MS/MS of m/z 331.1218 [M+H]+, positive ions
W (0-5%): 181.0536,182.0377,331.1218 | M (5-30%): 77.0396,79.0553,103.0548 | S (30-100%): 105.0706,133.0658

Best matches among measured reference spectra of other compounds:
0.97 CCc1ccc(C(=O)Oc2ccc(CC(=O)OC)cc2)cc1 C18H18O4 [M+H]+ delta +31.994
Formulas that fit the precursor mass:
C10H21Cl2FN6O (+2.2 ppm), C18H19ClN2O2 (+3.1 ppm), C13H19FN4O3S (-5.0 ppm); 65 CHNOPSFCl formulas within 10 ppm
Write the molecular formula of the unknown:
C18H19ClN2O2
Structural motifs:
amide; benzene ring; aryl chloride
Q: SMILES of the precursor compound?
N(CCNC(=O)c1cc(C)ccc1C)C(=O)c1ccccc1Cl
Instrument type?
Bruker timsTOF Pro 2
Energy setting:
stepped 20/40/60 eV
Collision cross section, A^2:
180.9
